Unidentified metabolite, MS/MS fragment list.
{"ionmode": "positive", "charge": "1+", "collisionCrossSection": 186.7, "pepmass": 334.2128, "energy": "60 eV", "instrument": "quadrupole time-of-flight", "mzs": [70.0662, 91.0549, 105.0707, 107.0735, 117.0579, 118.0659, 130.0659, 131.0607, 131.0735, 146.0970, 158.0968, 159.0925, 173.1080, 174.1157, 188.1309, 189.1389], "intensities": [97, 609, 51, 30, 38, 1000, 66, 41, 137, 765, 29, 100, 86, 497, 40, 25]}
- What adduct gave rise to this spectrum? [M+H]+
- Report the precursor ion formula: C18H28N3O3+
- Fragment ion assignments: 174.1157 C11H14N2+, 173.1080 C11H13N2+, 159.0925 C10H11N2+, 146.0970 C10H12N+, 131.0735 C9H9N+, 118.0659 C8H8N+, 91.0549 C7H7+, 70.0662 C4H8N+
- What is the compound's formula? C18H27N3O3
- Translate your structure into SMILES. Cc1cccc(N2CCN(CCC(=O)N(C)CCC(=O)O)CC2)c1
